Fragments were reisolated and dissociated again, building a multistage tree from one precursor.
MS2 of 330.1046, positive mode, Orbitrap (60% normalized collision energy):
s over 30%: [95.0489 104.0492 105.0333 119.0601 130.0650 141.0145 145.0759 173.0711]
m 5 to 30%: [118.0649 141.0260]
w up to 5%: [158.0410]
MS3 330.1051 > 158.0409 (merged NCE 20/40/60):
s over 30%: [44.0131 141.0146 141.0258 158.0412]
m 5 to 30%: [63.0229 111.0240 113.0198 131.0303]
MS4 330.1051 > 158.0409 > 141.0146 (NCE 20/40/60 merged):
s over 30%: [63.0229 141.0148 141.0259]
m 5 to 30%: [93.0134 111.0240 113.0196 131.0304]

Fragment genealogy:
C17H14F2N3O2+ -(C10H8N2O)-> C7H6F2NO+ -(H3N)-> C7H3F2O+
1. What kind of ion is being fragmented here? [M+H]+
2. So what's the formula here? C17H13F2N3O2
3. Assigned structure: c1ccccc1-c1nnc(CCNC(=O)c2ccc(F)c(F)c2)o1
